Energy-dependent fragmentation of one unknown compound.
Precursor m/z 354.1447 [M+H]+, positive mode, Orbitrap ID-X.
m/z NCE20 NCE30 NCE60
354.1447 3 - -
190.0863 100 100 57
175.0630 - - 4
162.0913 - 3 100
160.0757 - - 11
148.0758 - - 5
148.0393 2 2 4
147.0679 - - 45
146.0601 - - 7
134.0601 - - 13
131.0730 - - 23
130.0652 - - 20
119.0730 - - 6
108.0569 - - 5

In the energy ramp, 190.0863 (C11H12NO2+) starts as the base peak and 162.0913 (C10H12NO+) ends as it.
Q: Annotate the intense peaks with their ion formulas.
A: 190.0863 C11H12NO2+; 162.0913 C10H12NO+; 160.0757 C10H10NO+; 147.0679 C9H9NO+; 134.0601 C8H8NO+; 131.0730 C9H9N+; 130.0652 C9H8N+
Q: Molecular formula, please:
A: C19H19N3O4
Q: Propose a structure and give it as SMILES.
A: COc1cccc(N2CC(NC(=O)c3cccc(C(N)=O)c3)CC2=O)c1
